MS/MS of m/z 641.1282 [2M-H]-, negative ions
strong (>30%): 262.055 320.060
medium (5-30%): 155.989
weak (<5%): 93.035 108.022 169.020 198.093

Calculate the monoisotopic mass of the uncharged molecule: 321.0671. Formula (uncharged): C15H15NO5S. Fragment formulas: 320.060 C15H14NO5S-, 262.055 C13H12NO3S-, 155.989 C6H4O3S-. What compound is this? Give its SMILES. c1cc(S(=O)(=O)Nc2cccc(C)c2)ccc1OCC(=O)O. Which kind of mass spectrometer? Bruker timsTOF Pro 2. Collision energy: stepped 20/40/60 eV. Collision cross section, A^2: 233.1.
